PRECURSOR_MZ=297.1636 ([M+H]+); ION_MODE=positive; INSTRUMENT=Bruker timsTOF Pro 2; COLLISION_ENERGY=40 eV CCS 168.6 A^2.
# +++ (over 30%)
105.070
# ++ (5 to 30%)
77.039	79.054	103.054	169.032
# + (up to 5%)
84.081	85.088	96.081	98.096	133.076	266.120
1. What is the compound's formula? C15H24N2O2S
2. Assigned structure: CNCC1CCN(S(=O)(=O)c2ccc(C)cc2C)CC1
3. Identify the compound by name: {[1-(2,4-dimethylbenzenesulfonyl)piperidin-4-yl]methyl}(methyl)amine
